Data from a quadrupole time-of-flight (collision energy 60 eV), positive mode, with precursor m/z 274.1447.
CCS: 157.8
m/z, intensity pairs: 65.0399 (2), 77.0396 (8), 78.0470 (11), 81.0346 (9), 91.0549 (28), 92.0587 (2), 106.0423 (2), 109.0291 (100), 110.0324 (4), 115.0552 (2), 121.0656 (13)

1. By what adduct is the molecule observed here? [M+H]+
2. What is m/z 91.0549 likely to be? C7H7+
3. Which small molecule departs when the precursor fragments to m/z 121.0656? C8H11NO2
4. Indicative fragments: 91.0549 = benzyl/tropylium; 77.0396 = phenyl
5. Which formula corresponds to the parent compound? C16H19NO3
6. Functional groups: amide, methoxy, benzene ring, furan
7. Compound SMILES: c1coc(C(=O)NCCCc2cccc(OC)c2)c1C
